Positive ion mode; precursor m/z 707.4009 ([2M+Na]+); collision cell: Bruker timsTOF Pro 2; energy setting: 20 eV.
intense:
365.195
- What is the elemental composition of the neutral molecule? C19H26N4O2
- Parent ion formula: C38H52N8NaO4+
- What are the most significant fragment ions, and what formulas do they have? 365.195 C19H26N4NaO2+
